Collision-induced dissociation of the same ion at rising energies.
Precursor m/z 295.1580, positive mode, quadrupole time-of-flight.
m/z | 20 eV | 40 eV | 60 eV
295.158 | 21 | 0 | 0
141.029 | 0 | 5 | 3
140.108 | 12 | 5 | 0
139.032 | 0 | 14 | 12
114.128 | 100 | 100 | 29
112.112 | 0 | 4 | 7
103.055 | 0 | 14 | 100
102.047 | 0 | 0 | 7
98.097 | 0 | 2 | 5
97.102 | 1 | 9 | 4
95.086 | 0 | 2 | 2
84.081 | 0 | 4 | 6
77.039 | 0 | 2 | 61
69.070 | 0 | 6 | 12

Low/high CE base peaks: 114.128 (C7H16N+) / 103.055 (C8H7+).
adduct	[M+H]+
fragments	140.108 C8H14NO+, 139.032 C8H8Cl+, 114.128 C7H16N+, 103.055 C8H7+, 77.039 C6H5+, 69.070 C5H9+
formula	C16H23ClN2O
smiles	CC1CCN(C(=O)NCCc2cccc(Cl)c2)C(C)C1
